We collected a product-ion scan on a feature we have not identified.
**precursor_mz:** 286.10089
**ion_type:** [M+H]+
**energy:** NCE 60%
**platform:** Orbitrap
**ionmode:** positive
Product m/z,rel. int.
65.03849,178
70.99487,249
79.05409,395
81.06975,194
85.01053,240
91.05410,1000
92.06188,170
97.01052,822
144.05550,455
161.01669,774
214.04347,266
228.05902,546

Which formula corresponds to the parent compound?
C15H15N3OS
Any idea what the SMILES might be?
c1ccc2c(-c3nc(C4CCOCC4)cs3)n[nH]c2c1
